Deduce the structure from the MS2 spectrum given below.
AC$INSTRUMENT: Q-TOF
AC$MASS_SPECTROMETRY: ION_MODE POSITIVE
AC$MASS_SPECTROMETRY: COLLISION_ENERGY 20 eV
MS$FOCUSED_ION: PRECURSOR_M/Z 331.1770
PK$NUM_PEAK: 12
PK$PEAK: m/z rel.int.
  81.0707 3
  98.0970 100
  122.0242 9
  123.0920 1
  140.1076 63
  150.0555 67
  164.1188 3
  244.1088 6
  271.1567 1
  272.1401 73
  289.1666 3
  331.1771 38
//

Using [M+H]+, the arithmetic 331.1770 - 1.0073 gives 330.1697 Da for M.
Taking C17H22N4O3 from the 39 candidates at 10 ppm (+1.6 ppm error, RDBE 9).
Observed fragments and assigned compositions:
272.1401 C15H18N3O2+, loss of C2H5NO
244.1088 C13H14N3O2+, loss of C4H9NO
140.1076 C8H14NO+, loss of C9H9N3O2
98.0970 C6H12N+, loss of C11H11N3O3
81.0707 C6H9+, loss of C11H14N4O3
Identified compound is N-{1-[5-(2-ethoxypyridin-3-yl)-1,2,4-oxadiazol-3-yl]cyclohexyl}acetamide; C17H22N4O3; CCOc1ncccc1-c1nc(C2(NC(C)=O)CCCCC2)no1
